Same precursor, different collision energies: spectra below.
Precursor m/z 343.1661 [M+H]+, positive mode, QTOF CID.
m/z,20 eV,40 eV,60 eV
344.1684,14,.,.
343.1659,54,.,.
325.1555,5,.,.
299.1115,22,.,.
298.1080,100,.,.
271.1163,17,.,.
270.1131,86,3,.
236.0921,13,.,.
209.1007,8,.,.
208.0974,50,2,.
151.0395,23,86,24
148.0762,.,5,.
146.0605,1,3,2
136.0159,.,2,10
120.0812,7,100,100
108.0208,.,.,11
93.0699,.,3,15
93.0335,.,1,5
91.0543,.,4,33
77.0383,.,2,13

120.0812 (C8H10N+) becomes the base peak at high energy, while 298.1080 (C17H16NO4+) holds that role at low energy.
fragments	298.1080 C17H16NO4+, 270.1131 C16H16NO3+, 236.0921 C12H14NO4+, 208.0974 C11H14NO3+, 151.0395 C8H7O3+, 120.0812 C8H10N+, 93.0699 C7H9+, 91.0543 C7H7+
formula	C19H22N2O4
smiles	COc1cccc(C(=O)N(C)C)c1OCC(=O)Nc1ccc(C)cc1
